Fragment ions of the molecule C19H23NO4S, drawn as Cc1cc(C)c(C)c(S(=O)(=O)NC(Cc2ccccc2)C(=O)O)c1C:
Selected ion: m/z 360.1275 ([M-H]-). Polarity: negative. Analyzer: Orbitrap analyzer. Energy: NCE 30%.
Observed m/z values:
197.0634 / 1.00 [C10H13O2S-]; 63.9618 / 0.17 [O2S-]; 212.0744 / 0.12 [C10H14NO2S-]; 133.1016 / 0.06 [C10H13-]; 147.0446 / 0.02 [C9H7O2-]
